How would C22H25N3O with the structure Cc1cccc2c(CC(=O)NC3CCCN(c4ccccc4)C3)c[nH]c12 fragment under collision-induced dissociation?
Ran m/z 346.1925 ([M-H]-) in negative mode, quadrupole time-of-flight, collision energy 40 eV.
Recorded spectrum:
mass/charge|Rel. Int.
106.0668|5
142.0657|44
144.0815|100
171.0677|3
252.0432|2
346.1941|80
